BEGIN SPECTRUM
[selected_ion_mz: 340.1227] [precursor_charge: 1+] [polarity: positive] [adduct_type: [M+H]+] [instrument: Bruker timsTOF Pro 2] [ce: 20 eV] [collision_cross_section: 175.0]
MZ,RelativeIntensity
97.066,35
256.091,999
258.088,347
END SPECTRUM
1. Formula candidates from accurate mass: C16H19ClFN3O2 (+1.3 ppm), C13H23Cl2F4N (+3.1 ppm), C12H21NO10 (-3.3 ppm); 62 CHNOPSFCl formulas within 10 ppm
2. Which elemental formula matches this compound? C16H19ClFN3O2
3. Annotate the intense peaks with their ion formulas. 256.091 C13H16ClFNO+; 97.066 C6H9O+
4. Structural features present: secondary amine, benzene ring, aryl fluoride, aryl chloride
5. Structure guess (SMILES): Cc1noc(C(NCc2cc(Cl)ccc2F)C2CCOCC2)n1
